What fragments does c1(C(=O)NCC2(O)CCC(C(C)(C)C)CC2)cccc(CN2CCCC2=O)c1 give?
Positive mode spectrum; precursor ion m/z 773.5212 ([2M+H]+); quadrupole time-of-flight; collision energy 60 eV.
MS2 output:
202.0868,1000 [C12H12NO2+]  219.1135,403 [C12H15N2O2+]  231.1132,21 [C13H15N2O2+]  369.2546,858 [C23H33N2O2+]
CCS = 278.0
